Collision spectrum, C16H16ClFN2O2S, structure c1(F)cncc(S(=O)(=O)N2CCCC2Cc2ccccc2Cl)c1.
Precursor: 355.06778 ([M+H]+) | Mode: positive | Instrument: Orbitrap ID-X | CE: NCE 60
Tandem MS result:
44.04948 66 C2H6N+
55.05418 23 C4H7+
60.04430 26
67.05411 27 C5H7+
69.06976 63 C5H9+
72.04426 58
86.03995 13
98.03992 59 C5H5FN+
114.03490 24
115.05424 14 C9H7+
124.03922 15
125.01514 27 C7H6Cl+
147.05519 27
151.03093 82 C9H8Cl+
158.09650 16 C11H12N+
194.07312 100 C11H13ClN+
